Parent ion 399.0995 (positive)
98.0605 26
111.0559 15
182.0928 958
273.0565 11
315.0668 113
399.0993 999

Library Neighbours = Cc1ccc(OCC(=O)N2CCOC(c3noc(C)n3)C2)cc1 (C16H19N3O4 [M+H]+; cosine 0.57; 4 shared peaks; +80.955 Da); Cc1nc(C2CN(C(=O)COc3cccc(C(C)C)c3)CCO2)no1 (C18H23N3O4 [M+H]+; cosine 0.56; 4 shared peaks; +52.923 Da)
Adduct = [M+H]+
Neutral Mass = 398.0912
Candidate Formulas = C17H20Cl2N4O3 (+2.5 ppm), C21H16F2N2O2S (+5.4 ppm), C15H24ClO8P (+6.3 ppm), C21H20ClN2O2P (-7.2 ppm); 217 CHNOPSFCl formulas within 10 ppm
Formula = C17H20Cl2N4O3
Fragments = 315.0668 C14H17Cl2N2O2+, 182.0928 C8H12N3O2+
Name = N-[(3,5-dichlorophenyl)methyl]-N-methyl-2-[2-(5-methyl-1,3,4-oxadiazol-2-yl)morpholin-4-yl]acetamide
Smiles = Cc1nnc(C2CN(CC(=O)N(C)Cc3cc(Cl)cc(Cl)c3)CCO2)o1
Instrument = Bruker timsTOF Pro 2
Collision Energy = 20 eV
Ccs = 194.9
